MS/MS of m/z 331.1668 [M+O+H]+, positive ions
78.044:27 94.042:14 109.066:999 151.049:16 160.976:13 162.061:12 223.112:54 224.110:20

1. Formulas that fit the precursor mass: C13H25F3N2OS (+2.0 ppm), C15H26N2O3S (-5.7 ppm), C13H20F2N6O (-6.5 ppm), C13H23ClN6O (+7.7 ppm), C12H23N6O2P (+8.3 ppm); 36 CHNOPSFCl formulas within 10 ppm
2. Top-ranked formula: C15H26N2O3S
3. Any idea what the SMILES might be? CCc1ccc(CN2CCCC(CN(C)S(C)(=O)=O)C2)o1
4. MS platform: Bruker timsTOF Pro 2
5. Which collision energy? stepped 20/40/60 eV
6. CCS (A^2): 171.5
